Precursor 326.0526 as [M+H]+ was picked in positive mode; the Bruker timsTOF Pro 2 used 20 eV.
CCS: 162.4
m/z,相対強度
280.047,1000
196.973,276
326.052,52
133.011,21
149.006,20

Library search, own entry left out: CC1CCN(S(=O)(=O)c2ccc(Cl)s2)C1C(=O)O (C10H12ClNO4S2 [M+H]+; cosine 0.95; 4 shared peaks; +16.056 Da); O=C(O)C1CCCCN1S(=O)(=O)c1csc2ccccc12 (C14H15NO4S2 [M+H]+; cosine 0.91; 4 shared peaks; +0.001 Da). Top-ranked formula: C14H15NO4S2. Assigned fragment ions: 280.047 C13H14NO2S2+, 196.973 C8H5O2S2+. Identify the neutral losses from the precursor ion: CH2O2 (formic acid (or H2O + CO)) to 280.047. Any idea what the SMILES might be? CC1CCC(C(=O)O)N1S(=O)(=O)c1csc2ccccc12.
